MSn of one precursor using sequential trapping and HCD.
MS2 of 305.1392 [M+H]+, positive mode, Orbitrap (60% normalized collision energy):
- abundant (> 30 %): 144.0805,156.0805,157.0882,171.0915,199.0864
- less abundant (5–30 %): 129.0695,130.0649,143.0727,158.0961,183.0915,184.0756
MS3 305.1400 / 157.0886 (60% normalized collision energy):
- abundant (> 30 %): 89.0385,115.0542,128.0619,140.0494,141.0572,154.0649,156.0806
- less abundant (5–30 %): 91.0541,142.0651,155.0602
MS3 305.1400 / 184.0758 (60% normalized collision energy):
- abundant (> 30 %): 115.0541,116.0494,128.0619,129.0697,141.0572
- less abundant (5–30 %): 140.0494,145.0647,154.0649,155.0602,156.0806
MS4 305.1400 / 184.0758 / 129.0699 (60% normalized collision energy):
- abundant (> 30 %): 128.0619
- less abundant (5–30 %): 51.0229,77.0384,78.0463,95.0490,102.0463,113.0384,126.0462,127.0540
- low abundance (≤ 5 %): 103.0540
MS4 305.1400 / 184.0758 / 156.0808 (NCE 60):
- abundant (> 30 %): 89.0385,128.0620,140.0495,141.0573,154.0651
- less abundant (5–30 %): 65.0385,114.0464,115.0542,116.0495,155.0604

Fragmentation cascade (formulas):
C18H17N4O+, minus C7H6N3O gives C11H11N+
C18H17N4O+, minus C6H7N3 gives C12H10NO+, minus C2HNO gives C10H9+
C18H17N4O+, minus C6H7N3 gives C12H10NO+, minus CO gives C11H10N+
FORMULA	C18H16N4O
SMILES	Cc1ccc2nc(C)c(C(=O)NN=Cc3cccnc3)cc2c1
